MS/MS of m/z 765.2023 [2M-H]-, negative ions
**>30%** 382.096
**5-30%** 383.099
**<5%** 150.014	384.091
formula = C20H18ClN3O3
fragments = 382.096 C20H17ClN3O3-
instrument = Bruker timsTOF Pro 2
collision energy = 20 eV
ccs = 257.3
